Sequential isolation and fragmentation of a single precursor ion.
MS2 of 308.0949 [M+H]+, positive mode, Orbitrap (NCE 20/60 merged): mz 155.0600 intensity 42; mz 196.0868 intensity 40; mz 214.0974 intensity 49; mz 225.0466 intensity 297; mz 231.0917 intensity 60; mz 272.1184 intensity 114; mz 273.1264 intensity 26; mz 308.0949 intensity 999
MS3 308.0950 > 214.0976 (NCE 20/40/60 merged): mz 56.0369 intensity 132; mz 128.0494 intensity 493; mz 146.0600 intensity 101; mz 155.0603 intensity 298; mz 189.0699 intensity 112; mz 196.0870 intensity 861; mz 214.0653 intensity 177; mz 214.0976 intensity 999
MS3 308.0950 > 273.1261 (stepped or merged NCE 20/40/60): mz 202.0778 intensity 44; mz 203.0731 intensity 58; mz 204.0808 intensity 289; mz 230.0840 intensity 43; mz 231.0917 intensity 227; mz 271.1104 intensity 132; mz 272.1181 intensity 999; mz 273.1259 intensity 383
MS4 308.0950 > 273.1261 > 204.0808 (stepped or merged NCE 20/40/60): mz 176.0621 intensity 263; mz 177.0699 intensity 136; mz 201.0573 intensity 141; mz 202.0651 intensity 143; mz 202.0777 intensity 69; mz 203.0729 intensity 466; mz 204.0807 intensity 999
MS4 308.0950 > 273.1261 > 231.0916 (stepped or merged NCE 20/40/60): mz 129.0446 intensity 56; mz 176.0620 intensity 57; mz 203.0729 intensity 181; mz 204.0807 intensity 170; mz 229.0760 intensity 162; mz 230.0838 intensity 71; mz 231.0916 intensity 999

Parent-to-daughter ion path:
C18H15ClN3+ -(Cl)-> C18H15N3+ -(C2H4N)-> C16H11N2+
Question: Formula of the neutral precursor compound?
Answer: C18H14ClN3
Question: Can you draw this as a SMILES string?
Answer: Cc1nnc2n1-c1ccccc1C(c1ccc(Cl)cc1)=CC2
